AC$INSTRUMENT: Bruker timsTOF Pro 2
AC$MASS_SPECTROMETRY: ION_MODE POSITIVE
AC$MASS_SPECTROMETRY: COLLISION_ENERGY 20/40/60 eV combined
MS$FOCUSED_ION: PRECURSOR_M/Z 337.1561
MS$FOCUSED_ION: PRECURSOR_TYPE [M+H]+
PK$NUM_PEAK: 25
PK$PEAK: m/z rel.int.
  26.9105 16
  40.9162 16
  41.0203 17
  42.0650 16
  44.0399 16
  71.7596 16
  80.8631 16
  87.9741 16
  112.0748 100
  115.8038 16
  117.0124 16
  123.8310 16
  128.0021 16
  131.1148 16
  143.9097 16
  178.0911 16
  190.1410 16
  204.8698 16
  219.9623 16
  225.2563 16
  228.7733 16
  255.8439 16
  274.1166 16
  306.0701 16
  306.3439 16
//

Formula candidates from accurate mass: C17H21FN2O4 (+0.9 ppm), C19H25ClO3 (-1.2 ppm), C15H26FO5P (-4.1 ppm), C17H21F5O (-7.2 ppm), C9H22F2N4O7 (+9.4 ppm); 51 CHNOPSFCl formulas within 10 ppm. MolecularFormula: C17H21FN2O4. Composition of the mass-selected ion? C17H22FN2O4+. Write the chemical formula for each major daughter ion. 117.0124 C8H2F+; 112.0748 C6H10NO+. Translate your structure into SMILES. O=C1CC(C(=O)Nc2cc(C(=O)OCC)c(C)cc2F)CCN1C. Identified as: ethyl 4-fluoro-2-methyl-5-(1-methyl-2-oxopiperidine-4-amido)benzoate.
